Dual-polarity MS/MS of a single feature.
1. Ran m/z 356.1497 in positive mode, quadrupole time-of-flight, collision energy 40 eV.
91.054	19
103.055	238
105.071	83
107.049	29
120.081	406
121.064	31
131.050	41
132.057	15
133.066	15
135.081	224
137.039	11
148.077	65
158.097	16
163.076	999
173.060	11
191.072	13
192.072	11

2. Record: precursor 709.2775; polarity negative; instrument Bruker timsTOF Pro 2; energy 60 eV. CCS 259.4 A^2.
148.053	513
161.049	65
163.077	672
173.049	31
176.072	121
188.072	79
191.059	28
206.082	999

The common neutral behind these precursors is 355.1424 from 356.1497 as [M+H]+; 355.1424 from 709.2775 as [2M-H]-.
{"formula": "C20H21NO5", "fragments": "from the [2M-H]- precursor, 206.082 C11H12NO3-, 188.072 C11H10NO2-, 176.072 C10H10NO2-, 163.077 C10H11O2-, 148.053 C9H8O2-", "smiles": "C(NC(=O)C1COc2ccc(OC)cc2C1)C(C(=O)O)c1ccccc1"}
